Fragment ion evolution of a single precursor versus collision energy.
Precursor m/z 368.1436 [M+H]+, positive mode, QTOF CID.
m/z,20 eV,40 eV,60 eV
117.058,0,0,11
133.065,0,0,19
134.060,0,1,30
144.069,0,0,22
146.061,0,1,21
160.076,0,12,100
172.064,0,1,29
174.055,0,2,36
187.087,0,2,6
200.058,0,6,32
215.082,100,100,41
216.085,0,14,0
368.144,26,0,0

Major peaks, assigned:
215.082 C12H11N2O2+, 200.058 C11H8N2O2+, 172.064 C10H8N2O+, 144.069 C9H8N2+, 134.060 C8H8NO+, 117.058 C8H7N+
Which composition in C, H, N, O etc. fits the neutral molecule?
C20H21N3O2S
Tentative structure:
COc1cccc(-c2nc(C(=O)N(C)c3cccc(SC)c3)c(C)[nH]2)c1
